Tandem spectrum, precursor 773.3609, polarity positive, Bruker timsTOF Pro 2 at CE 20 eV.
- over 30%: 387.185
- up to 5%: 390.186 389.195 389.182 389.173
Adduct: [2M+H]+
Neutral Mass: 386.1776
Formula: C20H26N4O2S
